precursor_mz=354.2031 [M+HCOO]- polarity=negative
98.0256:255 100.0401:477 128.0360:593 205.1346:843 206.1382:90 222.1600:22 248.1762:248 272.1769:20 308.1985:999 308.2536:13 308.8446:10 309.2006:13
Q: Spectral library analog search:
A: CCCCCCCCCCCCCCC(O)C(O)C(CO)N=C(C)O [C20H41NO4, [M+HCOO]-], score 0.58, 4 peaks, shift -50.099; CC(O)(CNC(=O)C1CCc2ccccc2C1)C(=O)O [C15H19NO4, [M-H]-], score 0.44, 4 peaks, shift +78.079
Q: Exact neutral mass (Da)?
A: 309.2052
Q: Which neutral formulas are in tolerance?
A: C14H29F2N3S (-0.4 ppm), C16H27N3O3 (-1.1 ppm), C9H27N9OS (-3.3 ppm), C13H28FN3O4 (-4.8 ppm); 15 CHNOPSFCl formulas within 10 ppm
Q: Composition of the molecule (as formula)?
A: C16H27N3O3
Q: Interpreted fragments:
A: 308.1985 C16H26N3O3-, 205.1346 C12H17N2O-, 128.0360 C5H6NO3-
Q: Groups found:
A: alcohol; primary amine; urea
Q: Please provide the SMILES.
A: NC1(CNC(=O)NC2COCC2O)C2CC3CC(C2)CC1C3
Q: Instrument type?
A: Bruker timsTOF Pro 2
Q: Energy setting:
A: 40 eV
Q: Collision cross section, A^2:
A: 186.7
